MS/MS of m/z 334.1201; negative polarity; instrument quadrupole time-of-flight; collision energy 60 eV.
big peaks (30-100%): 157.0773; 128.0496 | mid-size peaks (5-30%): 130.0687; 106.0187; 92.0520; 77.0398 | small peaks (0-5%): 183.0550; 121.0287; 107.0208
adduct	[M-H]-
neutral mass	335.1270
precursor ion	C19H16N3O3-
fragments	157.0773 C10H9N2-; 130.0687 C9H8N-; 77.0398 C6H5-
formula	C19H17N3O3
rdbe	13
groups	carboxylic acid, amide, benzene ring, pyrazole
smiles	O=C(Cc1cnn(-c2ccccc2)c1)NCc1ccc(C(=O)O)cc1
